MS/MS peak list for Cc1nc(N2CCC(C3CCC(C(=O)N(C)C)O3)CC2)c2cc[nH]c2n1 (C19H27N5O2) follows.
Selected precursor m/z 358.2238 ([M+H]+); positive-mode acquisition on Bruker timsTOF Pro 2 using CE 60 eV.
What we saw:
161.0826[100] (C8H9N4+)
132.0560[75] (C7H6N3+)
257.1760[15] (C15H21N4+)
243.1610[15] (C14H19N4+)
175.0982[15] (C9H11N4+)
285.1713[10] (C16H21N4O+)
187.0993[9] (C10H11N4+)
148.0768[8] (C9H10NO+)
149.0821[8] (C7H9N4+)
173.0849[7]
105.0451[6]
213.1140[5] (C12H13N4+)
201.1142[5] (C11H13N4+)
134.0705[5] (C7H8N3+)
72.0447[5] (C3H6NO+)
147.0792[5] (C10H11O+)
107.0606[4]
215.1290[4] (C12H15N4+)
92.0370[4]
241.1448[3] (C14H17N4+)
